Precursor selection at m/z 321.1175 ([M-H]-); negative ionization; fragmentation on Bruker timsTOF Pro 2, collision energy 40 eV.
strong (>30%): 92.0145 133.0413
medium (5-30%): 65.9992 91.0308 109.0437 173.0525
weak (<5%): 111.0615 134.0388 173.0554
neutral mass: 322.1241
precursor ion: C15H15F2N4O2-
fragments: 133.0413 C7H5N2O-; 92.0145 C5H2NO-
formula: C15H16F2N4O2
rdbe: 9
groups: urea; pyridine
smiles: CC(NC(=O)Nc1cccc(OCC(F)F)n1)c1cccnc1
name: 3-[6-(2,2-difluoroethoxy)pyridin-2-yl]-1-[1-(pyridin-3-yl)ethyl]urea
